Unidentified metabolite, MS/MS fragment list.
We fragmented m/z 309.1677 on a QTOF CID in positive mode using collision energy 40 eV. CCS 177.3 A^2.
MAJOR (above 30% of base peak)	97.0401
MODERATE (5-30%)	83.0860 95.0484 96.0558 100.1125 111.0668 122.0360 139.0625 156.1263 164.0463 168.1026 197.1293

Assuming [M+H]+, what neutral mass results? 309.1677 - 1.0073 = 308.1604 Da.
A 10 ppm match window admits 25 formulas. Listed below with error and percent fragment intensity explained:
C10H21FN6O4 -1.3 ppm, 100%
C13H20N6O3 +2.4 ppm, 100%
C11H25N4O4P -3.0 ppm, 100%
C11H22F2N6S +3.1 ppm, 83%
C8H21ClN10O +5.2 ppm, 100%
Equal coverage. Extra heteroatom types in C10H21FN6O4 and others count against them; C13H20N6O3 stands (+2.4 ppm, RDBE 7).
Working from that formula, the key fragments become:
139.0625 C5H7N4O+, loss of C8H14N2O2
111.0668 C4H7N4+, loss of C9H14N2O3
97.0401 C4H5N2O+, loss of C9H16N4O2
95.0484 C6H7O+, loss of C7H14N6O2
83.0860 C6H11+, loss of C7H10N6O3
Structural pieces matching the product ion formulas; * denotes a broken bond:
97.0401 *Cc1noc(C)n1
83.0860 *CC(*)C(C)(C)C
On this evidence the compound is N-(1-hydroxy-3,3-dimethylbutan-2-yl)-1-[(5-methyl-1,2,4-oxadiazol-3-yl)methyl]-1H-1,2,3-triazole-4-carboxamide (C13H20N6O3), SMILES Cc1nc(Cn2cc(C(=O)NC(CO)C(C)(C)C)nn2)no1.
